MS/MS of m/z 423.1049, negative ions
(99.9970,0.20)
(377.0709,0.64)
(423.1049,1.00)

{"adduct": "[M+Cl]-", "neutral_mass": "388.1369", "formula": "C17H24O10", "precursor_ion": "C17H24ClO10-", "rdbe": "6", "instrument": "Orbitrap ID-X", "collision_energy": "NCE 20"}
